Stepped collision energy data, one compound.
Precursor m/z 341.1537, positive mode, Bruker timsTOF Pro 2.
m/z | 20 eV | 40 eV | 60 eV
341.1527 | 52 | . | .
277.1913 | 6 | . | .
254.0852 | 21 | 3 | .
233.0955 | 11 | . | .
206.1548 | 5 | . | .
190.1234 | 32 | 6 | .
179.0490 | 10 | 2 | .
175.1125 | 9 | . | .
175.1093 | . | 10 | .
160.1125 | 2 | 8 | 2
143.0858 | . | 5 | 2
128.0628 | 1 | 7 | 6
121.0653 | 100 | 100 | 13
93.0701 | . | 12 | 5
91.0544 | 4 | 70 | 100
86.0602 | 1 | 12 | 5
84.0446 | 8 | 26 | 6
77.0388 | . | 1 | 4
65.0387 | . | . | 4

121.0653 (C8H9O+) rules the low-energy spectrum, and 91.0544 (C7H7+) rules the high-energy one.
1. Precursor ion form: [M+H]+
2. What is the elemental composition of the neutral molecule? C16H24N2O4S
3. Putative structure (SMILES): COc1ccccc1CC1CCCN1S(=O)(=O)N1CCOCC1
4. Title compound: 4-({2-[(2-methoxyphenyl)methyl]pyrrolidin-1-yl}sulfonyl)morpholine
